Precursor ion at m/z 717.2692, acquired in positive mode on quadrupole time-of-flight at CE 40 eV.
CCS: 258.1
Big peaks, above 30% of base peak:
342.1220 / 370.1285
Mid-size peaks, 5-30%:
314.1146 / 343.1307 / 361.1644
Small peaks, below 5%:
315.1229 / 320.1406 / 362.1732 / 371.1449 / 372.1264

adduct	[2M+Na]+
neutral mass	347.1394
formula	C16H18FN5O3
rdbe	10
smiles	C(=O)(Cn1nnc(-c2cccc(F)c2)n1)N1CCC(C(=O)OC)CC1
